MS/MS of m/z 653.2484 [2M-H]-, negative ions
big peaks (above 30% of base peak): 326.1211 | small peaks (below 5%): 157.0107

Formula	C16H19F2NO4
Precursor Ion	C32H37F4N2O8-
Fragments	326.1211 C16H18F2NO4-
Smiles	CC1CCC(C(=O)O)C(C)N1Cc1cccc2c1OC(F)(F)O2
Instrument	Bruker timsTOF Pro 2
Collision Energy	40 eV
Ccs	246.2
